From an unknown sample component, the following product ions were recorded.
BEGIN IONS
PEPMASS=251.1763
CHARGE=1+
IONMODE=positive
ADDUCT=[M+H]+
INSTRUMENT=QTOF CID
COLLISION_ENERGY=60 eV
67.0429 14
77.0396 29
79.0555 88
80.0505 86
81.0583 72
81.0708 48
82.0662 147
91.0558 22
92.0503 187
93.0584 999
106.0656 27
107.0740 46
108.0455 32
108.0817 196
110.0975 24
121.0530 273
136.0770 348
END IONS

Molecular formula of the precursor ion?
C14H23N2O2+
Top-ranked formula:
C14H22N2O2
Please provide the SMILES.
CCc1c(C(=O)NC2CCC(CO)C2)ccn1C
